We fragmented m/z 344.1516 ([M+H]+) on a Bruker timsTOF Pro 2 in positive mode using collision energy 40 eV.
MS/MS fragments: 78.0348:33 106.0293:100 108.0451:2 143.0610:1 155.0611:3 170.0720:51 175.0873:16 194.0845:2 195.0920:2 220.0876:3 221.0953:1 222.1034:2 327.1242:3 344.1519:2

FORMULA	C20H17N5O
GROUPS	amide, aniline nitrogen, nitrile, benzene ring, pyridine, pyrrolidine
NAME	4-{[1-(pyridine-3-carbonyl)pyrrolidin-3-yl]amino}quinoline-3-carbonitrile
SMILES	N#Cc1cnc2ccccc2c1NC1CCN(C(=O)c2cccnc2)C1
